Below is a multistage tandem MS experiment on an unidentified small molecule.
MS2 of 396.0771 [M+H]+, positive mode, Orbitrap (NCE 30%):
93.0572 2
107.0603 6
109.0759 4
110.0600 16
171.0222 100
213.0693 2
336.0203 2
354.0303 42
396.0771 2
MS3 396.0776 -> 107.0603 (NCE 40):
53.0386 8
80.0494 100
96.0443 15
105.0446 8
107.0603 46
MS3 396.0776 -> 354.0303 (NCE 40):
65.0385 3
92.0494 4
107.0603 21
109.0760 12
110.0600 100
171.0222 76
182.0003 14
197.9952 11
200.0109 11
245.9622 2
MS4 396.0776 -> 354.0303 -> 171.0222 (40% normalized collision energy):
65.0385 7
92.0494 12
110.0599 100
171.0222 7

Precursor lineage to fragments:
C17H19ClN3O4S+ -(C11H12ClNO4S)-> C6H7N2+
C17H19ClN3O4S+ -(C3H6)-> C14H13ClN3O4S+ -(C8H6ClNO2)-> C6H7N2O2S+
Proposed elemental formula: C17H18ClN3O4S. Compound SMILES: CC(C)N(Cc1ccccn1)S(=O)(=O)c1cc2c(cc1Cl)NC(=O)CO2.
